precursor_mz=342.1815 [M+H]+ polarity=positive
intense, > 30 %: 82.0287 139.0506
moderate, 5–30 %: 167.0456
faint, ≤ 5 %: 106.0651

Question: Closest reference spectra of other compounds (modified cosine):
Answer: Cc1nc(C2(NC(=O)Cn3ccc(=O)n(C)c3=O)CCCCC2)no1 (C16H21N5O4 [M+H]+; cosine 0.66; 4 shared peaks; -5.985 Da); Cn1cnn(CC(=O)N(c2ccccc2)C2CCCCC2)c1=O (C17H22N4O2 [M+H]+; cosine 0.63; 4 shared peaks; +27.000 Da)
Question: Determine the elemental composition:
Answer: C19H23N3O3
Question: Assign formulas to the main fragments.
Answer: 167.0456 C7H7N2O3+; 139.0506 C6H7N2O2+
Question: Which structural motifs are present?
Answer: amide; benzene ring; pyrimidine
Question: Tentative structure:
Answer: CC(C)C1CCc2ccccc2N1C(=O)Cn1ccc(=O)n(C)c1=O
Question: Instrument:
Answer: Bruker timsTOF Pro 2
Question: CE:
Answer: 40 eV
Question: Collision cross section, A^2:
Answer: 179.8
